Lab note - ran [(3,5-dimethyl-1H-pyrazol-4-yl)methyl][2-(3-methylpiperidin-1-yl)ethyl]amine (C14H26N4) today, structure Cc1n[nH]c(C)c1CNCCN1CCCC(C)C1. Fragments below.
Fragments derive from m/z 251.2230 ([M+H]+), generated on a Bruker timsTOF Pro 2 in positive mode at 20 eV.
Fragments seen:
strong (>30%): 143.155 [C8H19N2+] 109.077 [C6H9N2+]
medium (5-30%): 126.129 [C8H16N+]
weak (<5%): 251.223 [C14H27N4+]
